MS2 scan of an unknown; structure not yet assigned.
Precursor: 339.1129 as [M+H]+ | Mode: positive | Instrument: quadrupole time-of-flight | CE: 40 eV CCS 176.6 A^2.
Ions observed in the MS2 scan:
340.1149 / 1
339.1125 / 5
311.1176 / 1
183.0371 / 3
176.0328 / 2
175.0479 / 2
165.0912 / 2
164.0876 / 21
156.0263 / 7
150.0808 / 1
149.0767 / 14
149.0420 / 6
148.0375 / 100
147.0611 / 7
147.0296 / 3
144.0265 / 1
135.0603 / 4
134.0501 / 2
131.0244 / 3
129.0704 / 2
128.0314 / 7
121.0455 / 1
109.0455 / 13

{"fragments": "183.0371 C8H5F2N2O+; 156.0263 C7H4F2NO+; 135.0603 C9H8F+", "formula": "C17H14F4N2O", "groups": "amide, benzene ring, pyridine, pyrrolidine, trifluoromethyl, aryl fluoride", "smiles": "O=C(c1ccncc1C(F)(F)F)N1CCC(c2ccc(F)cc2)C1", "name": "4-[3-(4-fluorophenyl)pyrrolidine-1-carbonyl]-3-(trifluoromethyl)pyridine"}
